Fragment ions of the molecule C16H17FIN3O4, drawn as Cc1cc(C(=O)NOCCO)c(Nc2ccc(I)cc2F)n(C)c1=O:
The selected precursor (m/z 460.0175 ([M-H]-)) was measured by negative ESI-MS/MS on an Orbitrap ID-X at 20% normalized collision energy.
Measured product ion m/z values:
Product m/z	int
41.998	30
126.904	269
377.972	999
397.979	190
398.987	22
460.016	136
